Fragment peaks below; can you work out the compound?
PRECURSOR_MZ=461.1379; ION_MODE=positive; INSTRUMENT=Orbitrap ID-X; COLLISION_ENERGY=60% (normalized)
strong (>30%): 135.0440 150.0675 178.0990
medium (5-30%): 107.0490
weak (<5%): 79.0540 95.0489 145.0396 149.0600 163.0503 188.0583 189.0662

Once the [M+H]+ adduct is accounted for, M = 461.1379 - 1.0073 = 460.1306 Da.
Mass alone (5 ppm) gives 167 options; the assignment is C22H24N2O7S, error +0.4 ppm, RDBE 12.
With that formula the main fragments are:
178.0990 C11H14O2+, loss of C11H11N2O5S
163.0503 C8H7N2O2+, loss of C14H18O5S
150.0675 C9H10O2+, loss of C13H15N2O5S
135.0440 C8H7O2+, loss of C14H18N2O5S
107.0490 C7H7O+, loss of C15H18N2O6S
Annotated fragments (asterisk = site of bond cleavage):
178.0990 *CC(*)c1ccc(OC)c(OCC)c1
163.0503 *Nc1cccc2c1C(=O)N(*)C2=O
150.0675 *c1ccc(OC)c(OCC)c1
107.0490 *c1ccc(OC)c(*)c1
Assign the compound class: Organoheterocyclic compounds > Isoindoles and derivatives > Isoindolines
This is Apremilast (C22H24N2O7S): CCOc1cc(C(CS(C)(=O)=O)N2C(=O)c3cccc(NC(C)=O)c3C2=O)ccc1OC
